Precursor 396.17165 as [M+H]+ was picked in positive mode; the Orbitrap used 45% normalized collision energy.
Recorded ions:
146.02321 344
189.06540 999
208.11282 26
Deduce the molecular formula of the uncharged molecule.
C22H22FN3O3
What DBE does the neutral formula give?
13
Assigned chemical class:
Organooxygen compounds / Carbonyl compounds
State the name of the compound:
Ketanserin
Assigned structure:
O=C(c1ccc(F)cc1)C1CCN(CCn2c(=O)[nH]c3ccccc3c2=O)CC1
